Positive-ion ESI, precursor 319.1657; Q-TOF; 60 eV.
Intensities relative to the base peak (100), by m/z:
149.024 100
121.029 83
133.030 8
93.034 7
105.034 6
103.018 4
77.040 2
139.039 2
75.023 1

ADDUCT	[M+H]+
NEUTRAL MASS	318.1580
PRECURSOR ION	C17H23N2O4+
FRAGMENTS	149.024 C8H5O3+, 133.030 C8H5O2+, 121.029 C7H5O2+, 105.034 C7H5O+, 93.034 C6H5O+
DIAGNOSTIC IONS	105.034 = benzoyl, 77.040 = phenyl
FORMULA	C17H22N2O4
RDBE	8
GROUPS	carboxylic acid, amide, benzene ring
SMILES	c1ccc(C(=O)N2CCCN(C(=O)C(C)C)CC2)cc1C(=O)O
NAME	3-[4-(2-methylpropanoyl)-1,4-diazepane-1-carbonyl]benzoic acid
